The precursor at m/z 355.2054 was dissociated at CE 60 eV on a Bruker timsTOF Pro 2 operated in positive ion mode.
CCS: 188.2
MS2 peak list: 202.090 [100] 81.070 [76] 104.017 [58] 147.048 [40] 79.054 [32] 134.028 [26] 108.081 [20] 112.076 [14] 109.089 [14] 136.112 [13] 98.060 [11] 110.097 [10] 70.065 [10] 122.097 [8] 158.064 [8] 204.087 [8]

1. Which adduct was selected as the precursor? [M+H]+
2. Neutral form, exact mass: 354.1977
3. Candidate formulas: C16H24F2N6O (+0.4 ppm), C18H30N2O3S (+1.2 ppm), C13H25F3N6O2 (-2.8 ppm), C21H26F4 (+3.0 ppm); 42 CHNOPSFCl formulas within 10 ppm
4. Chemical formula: C18H30N2O3S
5. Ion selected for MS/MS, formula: C18H31N2O3S+
6. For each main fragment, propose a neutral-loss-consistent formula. 202.090 C9H16NO2S+, 147.048 C6H11O2S+, 104.017 C3H6NOS+, 81.070 C6H9+, 79.054 C6H7+
7. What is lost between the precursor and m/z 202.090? C9H15NO
8. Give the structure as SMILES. CC(C1CC1)N(C(=O)CN1CCC2(CCC2)S(=O)(=O)CC1)C1CC1
